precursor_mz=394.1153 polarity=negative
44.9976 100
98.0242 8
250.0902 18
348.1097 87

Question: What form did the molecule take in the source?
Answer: [M+HCOO]-
Question: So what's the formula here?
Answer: C18H23NO2S2
Question: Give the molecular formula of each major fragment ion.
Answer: 348.1097 C18H22NO2S2-; 250.0902 C13H16NO2S-; 98.0242 C4H4NO2-
Question: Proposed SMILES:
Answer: CC(O)(CNC(=O)C1(c2cccs2)CCCC1)Cc1ccsc1
Question: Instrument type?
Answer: Orbitrap ID-X
Question: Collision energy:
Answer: stepped or merged NCE 15/20/60
